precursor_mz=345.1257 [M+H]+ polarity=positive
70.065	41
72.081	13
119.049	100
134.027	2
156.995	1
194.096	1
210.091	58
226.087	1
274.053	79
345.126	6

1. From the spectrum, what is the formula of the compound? C18H20N2O3S
2. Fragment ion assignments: 274.053 C14H12NO3S+; 210.091 C14H12NO+; 119.049 C8H7O+; 72.081 C4H10N+; 70.065 C4H8N+
3. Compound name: 3-methyl-N-[4-(pyrrolidin-1-ylsulfonyl)phenyl]benzamide
4. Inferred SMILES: Cc1cccc(C(=O)Nc2ccc(S(=O)(=O)N3CCCC3)cc2)c1
5. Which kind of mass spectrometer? Orbitrap ID-X
6. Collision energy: NCE 30%
